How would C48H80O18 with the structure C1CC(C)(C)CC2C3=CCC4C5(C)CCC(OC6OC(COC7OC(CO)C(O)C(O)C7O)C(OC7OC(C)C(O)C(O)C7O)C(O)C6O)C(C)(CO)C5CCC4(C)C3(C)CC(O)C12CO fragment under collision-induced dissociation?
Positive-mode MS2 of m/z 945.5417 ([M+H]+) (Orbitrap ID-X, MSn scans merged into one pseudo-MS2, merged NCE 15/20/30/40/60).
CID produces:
85.028 37
95.085 33
105.070 19
119.085 19
129.054 22
309.118 39
421.347 34
439.357 100
